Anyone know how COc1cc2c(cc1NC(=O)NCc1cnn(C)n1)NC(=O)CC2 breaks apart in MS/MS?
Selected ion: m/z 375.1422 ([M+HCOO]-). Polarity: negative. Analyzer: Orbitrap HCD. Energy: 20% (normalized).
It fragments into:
BEGIN PEAKS
1) 191.0826/100
2) 329.1364/62
3) 44.9981/36
4) 176.0593/14
END PEAKS
